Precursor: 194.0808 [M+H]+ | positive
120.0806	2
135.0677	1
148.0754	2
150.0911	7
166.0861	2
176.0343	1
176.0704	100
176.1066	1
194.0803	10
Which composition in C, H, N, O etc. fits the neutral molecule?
C10H11NO3
Structure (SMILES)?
O1CCN(C)c2cccc(C(=O)O)c21
MS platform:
Orbitrap ID-X
Which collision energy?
NCE 20
